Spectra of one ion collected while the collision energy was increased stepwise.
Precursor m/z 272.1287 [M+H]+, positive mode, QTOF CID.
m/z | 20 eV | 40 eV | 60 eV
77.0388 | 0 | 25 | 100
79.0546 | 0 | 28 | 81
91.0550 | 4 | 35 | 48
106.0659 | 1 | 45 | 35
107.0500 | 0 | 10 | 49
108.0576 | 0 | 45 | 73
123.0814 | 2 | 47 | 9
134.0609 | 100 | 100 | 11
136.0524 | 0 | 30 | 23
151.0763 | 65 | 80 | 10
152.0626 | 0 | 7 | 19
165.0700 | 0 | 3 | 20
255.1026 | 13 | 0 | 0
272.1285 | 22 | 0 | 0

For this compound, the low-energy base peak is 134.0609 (C8H8NO+) and the high-energy base peak is 77.0388 (C6H5+).
1. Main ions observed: 255.1026 C16H15O3+, 165.0700 C13H9+, 151.0763 C9H11O2+, 136.0524 C8H8O2+, 134.0609 C8H8NO+, 123.0814 C8H11O+, 108.0576 C7H8O+, 107.0500 C7H7O+
2. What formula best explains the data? C16H17NO3
3. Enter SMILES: COc1cc(C)ccc1OCc1cccc(C(N)=O)c1
